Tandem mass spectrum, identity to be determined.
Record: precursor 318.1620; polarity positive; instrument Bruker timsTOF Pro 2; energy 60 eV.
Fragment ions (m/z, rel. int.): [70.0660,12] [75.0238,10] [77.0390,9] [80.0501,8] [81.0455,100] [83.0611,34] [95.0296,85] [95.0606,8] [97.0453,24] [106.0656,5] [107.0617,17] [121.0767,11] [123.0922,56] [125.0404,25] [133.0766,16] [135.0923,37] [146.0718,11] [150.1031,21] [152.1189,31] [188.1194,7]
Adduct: [M+H]+
Neutral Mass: 317.1540
Precursor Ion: C17H21FN3O2+
Formula: C17H20FN3O2
Rdbe: 9
Groups: amide, benzene ring, piperidine, pyrazole, aryl fluoride
Smiles: O=C(CCOc1cccc(F)c1)N1CCCC(c2ccn[nH]2)C1
